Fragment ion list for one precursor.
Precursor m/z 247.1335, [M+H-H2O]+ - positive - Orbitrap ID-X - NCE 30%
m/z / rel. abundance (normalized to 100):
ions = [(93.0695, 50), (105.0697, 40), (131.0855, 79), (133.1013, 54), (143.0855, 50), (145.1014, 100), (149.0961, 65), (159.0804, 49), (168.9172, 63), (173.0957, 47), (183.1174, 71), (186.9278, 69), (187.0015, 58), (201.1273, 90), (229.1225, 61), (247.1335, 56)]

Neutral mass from [M+H-H2O]+: 247.1335 + 17.0033 = 264.1368 Da.
How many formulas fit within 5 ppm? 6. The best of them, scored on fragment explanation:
C8H20N6O2S -0.2 ppm, 16%
C12H21FO5 -1.9 ppm, 19%
C15H20O4 +2.4 ppm, 80%
C13H22F2OS +3.2 ppm, 15%
The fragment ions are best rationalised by C15H20O4 (delta +2.4 ppm, RDBE 6).
Annotated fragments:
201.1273 C14H17O+, loss of formic acid (or H2O + CO) (CH2O2)
183.1174 C14H15+, loss of CH4O3
149.0961 C10H13O+, loss of C5H6O2
145.1014 C11H13+, loss of C4H6O3
131.0855 C10H11+, loss of C5H8O3
Identity: (4R)-3-methylidene-4-[(E)-3-methyl-4-(4-methyl-5-oxooxolan-2-yl)but-2-enyl]oxolan-2-one, C15H20O4, structure O1C(=O)C(C)CC1CC(C)=CCC1COC(=O)C1=C.
Similar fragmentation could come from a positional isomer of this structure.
